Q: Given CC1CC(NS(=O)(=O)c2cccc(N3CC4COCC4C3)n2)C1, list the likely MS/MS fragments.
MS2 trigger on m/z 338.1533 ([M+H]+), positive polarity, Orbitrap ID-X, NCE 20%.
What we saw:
69.070 14 C5H9+
121.076 2 C7H9N2+
189.102 16 C11H13N2O+
206.129 7
270.091 68 C11H16N3O3S+
338.153 100 C16H24N3O3S+
